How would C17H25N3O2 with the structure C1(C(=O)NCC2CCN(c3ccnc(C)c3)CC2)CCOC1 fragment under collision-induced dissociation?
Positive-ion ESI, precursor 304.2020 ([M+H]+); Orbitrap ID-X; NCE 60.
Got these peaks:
304.202 (100), 189.138 (48), 122.083 (41), 206.165 (25), 94.065 (21), 121.076 (21), 134.084 (11), 175.123 (10), 147.091 (10), 109.076 (10), 135.091 (8), 71.049 (7), 55.054 (6), 93.057 (5), 108.044 (5), 107.073 (5)
